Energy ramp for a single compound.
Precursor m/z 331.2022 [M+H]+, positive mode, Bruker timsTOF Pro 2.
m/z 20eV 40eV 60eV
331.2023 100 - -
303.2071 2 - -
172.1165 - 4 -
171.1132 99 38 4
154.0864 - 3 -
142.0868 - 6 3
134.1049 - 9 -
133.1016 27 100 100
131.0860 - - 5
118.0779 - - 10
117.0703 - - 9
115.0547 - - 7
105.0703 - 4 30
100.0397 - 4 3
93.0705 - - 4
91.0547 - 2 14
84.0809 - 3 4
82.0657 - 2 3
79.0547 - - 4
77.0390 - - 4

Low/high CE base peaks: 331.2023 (C19H27N2O3+) / 133.1016 (C10H13+).
1. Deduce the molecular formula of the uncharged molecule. C19H26N2O3
2. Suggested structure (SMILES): c1c(C)cc(C)c(CC(=O)N2CCC(CN3CCOC3=O)C2)c1C
